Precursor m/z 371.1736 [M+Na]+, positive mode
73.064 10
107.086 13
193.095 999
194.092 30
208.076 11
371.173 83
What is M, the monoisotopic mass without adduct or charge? 348.1838
Candidate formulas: C16H29ClF4O (+0.2 ppm), C16H30Cl2N4 (-1.1 ppm), C22H24N2O2 (+1.7 ppm), C18H30ClFO3 (-6.8 ppm), C27H24 (-9.8 ppm); 43 CHNOPSFCl formulas within 10 ppm
Which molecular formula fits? C22H24N2O2
What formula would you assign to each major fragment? 193.095 C8H14N2NaO2+
Which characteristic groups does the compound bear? amide, benzene ring
Molecular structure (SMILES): C12CC(CNC(=O)CN(C)C(C)=O)C(c3ccccc31)c1ccccc12
Instrument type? Bruker timsTOF Pro 2
Collision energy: 40 eV
Collision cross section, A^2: 191.6
